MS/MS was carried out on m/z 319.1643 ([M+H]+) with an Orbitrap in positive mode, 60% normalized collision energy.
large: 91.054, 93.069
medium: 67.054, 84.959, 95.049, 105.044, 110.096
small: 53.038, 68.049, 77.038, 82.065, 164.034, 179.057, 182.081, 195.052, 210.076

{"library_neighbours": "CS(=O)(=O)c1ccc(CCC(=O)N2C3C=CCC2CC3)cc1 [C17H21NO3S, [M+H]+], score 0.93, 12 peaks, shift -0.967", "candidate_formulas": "C18H23FN2S (+1.3 ppm), C8H21F3N8S (+2.6 ppm), C17H22N2O4 (-2.9 ppm), C8H24FN6O4P (-3.3 ppm); 17 CHNOPSFCl formulas within 5 ppm", "formula": "C17H22N2O4", "rdbe": "8", "smiles": "COc1cc(NC(=O)N2C3C=CCC2CC3)cc(OC)c1OC"}
